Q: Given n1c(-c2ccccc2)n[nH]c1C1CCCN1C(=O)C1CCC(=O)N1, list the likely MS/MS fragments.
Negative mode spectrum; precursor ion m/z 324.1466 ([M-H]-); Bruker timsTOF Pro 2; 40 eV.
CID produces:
Dominant, above 30% of base peak at m/z 184.0882,196.0880,213.1145.
Intermediate, 5-30% at m/z 109.0408,127.0509.
Minor, below 5% at m/z 158.0724.
